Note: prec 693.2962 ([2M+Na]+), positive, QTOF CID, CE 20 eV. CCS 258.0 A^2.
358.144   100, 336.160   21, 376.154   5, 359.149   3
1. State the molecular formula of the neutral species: C18H22FNO4
2. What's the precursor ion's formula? C36H44F2N2NaO8+
